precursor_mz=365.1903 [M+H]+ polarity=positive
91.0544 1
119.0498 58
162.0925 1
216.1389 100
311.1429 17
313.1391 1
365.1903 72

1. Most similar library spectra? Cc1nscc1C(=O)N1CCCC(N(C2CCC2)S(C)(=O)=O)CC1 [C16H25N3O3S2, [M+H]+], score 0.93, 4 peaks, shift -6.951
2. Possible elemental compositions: C19H25F5O (+1.3 ppm), C17H33O4PS (-1.9 ppm), C19H28N2O3S (+2.6 ppm), C13H29N6O2PS (+5.5 ppm), C19H31ClF2S (+7.5 ppm); 56 CHNOPSFCl formulas within 10 ppm
3. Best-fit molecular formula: C19H28N2O3S
4. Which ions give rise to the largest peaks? 311.1429 C15H23N2O3S+, 216.1389 C14H18NO+, 119.0498 C8H7O+
5. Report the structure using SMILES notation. Cc1cccc(C(=O)N2CCCC(N(C3CCC3)S(C)(=O)=O)CC2)c1
6. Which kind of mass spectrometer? Bruker timsTOF Pro 2
7. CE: 20 eV
8. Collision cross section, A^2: 186.1
